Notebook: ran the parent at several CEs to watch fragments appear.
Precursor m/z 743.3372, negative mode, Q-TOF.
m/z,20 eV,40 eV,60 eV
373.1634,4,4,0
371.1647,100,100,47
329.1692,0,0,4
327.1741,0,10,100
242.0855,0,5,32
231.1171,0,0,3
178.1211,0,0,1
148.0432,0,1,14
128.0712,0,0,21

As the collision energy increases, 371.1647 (C17H27N2O5S-) gives way to 327.1741 (C16H27N2O3S-) as the dominant ion.
Determine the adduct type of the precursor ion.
[2M-H]-
Fragment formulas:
371.1647 C17H27N2O5S-, 327.1741 C16H27N2O3S-, 242.0855 C11H16NO3S-, 148.0432 C5H10NO2S-, 128.0712 C6H10NO2-
From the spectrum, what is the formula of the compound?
C17H28N2O5S
Translate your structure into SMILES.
C1CCC(C(=O)N2CCCC(S(=O)(=O)N3CCCC(C(=O)O)C3)C2)C1
